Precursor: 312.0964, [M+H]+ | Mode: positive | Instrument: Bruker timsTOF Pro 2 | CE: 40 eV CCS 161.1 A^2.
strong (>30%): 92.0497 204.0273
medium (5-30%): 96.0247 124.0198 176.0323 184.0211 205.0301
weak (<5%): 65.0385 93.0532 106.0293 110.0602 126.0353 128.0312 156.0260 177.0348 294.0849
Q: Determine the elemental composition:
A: C14H12F3N3O2
Q: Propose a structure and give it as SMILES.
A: c1cnc(OCC(F)(F)F)c(C(=O)Nc2cc(C)ccn2)c1
